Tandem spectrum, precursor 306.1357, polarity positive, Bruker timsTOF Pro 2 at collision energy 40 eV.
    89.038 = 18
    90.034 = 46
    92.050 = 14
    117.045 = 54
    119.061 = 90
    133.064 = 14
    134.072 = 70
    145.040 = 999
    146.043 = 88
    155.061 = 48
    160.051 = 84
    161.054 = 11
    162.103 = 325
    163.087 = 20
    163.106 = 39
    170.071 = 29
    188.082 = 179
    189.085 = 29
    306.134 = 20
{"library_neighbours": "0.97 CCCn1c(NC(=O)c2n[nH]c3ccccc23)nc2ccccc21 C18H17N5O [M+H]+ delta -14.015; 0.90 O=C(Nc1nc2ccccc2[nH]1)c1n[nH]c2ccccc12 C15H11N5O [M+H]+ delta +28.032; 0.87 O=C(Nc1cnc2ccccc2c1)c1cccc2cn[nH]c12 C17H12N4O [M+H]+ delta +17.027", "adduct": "[M+H]+", "candidate_formulas": "C10H21F2NO7 (-0.6 ppm), C17H15N5O (+2.5 ppm), C17H23NS2 (+4.0 ppm), C16H19NO5 (+6.9 ppm); 29 CHNOPSFCl formulas within 10 ppm", "formula": "C17H15N5O", "fragments": "188.082 C10H10N3O+; 162.103 C9H12N3+; 160.051 C8H6N3O+; 145.040 C8H5N2O+; 134.072 C7H8N3+; 119.061 C7H7N2+; 117.045 C7H5N2+", "groups": "amide, benzene ring, imidazole, pyrazole", "name": "N-(1-ethyl-1H-1,3-benzodiazol-2-yl)-1H-indazole-3-carboxamide", "smiles": "CCn1c(NC(=O)c2n[nH]c3ccccc23)nc2ccccc21"}
